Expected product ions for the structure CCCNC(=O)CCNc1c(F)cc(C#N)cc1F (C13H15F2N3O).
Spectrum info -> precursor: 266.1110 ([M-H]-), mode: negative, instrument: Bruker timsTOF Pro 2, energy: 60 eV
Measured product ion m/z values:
113.0153 = 1000
153.0273 = 849 [C7H3F2N2-]
133.0209 = 688 [C7H2FN2-]
160.0310 = 446
86.0036 = 226
106.0114 = 144
186.0483 = 129
106.0081 = 65 [C6HFN-]
106.0161 = 56
186.0440 = 53
